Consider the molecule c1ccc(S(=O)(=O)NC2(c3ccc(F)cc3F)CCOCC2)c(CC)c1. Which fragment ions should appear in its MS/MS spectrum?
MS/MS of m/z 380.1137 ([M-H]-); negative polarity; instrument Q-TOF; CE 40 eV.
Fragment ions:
93.0138 ... 17 / 113.0204 ... 30 / 119.0863 ... 16 / 172.1131 ... 3 / 236.0752 ... 100
